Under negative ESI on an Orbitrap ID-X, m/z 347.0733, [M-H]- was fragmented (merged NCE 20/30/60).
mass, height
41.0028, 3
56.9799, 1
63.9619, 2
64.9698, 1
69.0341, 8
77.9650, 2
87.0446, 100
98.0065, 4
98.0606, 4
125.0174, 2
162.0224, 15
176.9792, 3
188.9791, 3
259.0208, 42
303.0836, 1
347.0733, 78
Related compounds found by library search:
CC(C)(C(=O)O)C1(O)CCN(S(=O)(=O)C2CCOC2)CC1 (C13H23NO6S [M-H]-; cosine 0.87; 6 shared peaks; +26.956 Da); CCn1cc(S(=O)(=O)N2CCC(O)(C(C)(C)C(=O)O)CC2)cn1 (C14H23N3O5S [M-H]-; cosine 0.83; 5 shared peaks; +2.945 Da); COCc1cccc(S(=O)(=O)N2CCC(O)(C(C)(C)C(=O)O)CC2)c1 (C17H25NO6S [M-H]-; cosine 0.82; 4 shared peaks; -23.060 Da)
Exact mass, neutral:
348.0814
Top-ranked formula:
C13H20N2O5S2
What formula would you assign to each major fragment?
259.0208 C9H11N2O3S2-, 162.0224 C5H8NO3S-, 87.0446 C4H7O2-
What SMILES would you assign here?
Cc1ncc(S(=O)(=O)N2CCC(O)(C(C)(C)C(=O)O)CC2)s1
Compound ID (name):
2-{4-hydroxy-1-[(2-methyl-1,3-thiazol-5-yl)sulfonyl]piperidin-4-yl}-2-methylpropanoic acid
